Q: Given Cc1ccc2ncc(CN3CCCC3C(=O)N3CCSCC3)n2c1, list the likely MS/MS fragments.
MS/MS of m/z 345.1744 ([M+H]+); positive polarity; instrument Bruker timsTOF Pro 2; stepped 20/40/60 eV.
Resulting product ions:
Peak	m/e	Abundance
1	145.0768	100
2	345.1748	33
3	116.0534	23
4	133.0767	11
5	213.1064	4
6	88.0220	4
7	92.0499	3
CCS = 183.1
